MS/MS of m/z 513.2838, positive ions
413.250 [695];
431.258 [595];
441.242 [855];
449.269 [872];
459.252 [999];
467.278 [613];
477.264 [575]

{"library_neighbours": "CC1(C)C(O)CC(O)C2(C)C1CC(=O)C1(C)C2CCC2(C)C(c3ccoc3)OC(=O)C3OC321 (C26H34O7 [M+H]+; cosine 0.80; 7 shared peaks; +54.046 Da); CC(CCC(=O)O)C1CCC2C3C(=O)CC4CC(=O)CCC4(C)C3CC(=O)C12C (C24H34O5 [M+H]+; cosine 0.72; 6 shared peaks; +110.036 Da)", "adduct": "[M+H-2H2O]+", "neutral_mass": "548.2985", "formula": "C30H44O9", "fragments": "477.264 C30H37O5+; 467.278 C29H39O5+; 449.269 C29H37O4+", "class": "Lipids and lipid-like molecules > Prenol lipids", "np_class": "Terpenoids / Triterpenoids", "smiles": "CC(CC(=O)CC(C)(O)C1CC(=O)C2(C)C3=C(C(=O)C(O)C12C)C1(C)CCC(O)C(C)(C)C1CC3O)C(=O)O", "name": "20-Hydroxylganoderic acid G", "reported_from": "Ganoderma lucidum", "instrument": "Orbitrap ID-X", "collision_energy": "NCE 30"}
